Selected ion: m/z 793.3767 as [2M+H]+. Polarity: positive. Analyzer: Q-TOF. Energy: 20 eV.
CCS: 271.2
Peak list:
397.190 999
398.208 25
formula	C18H28N4O4S
fragments	397.190 C18H29N4O4S+
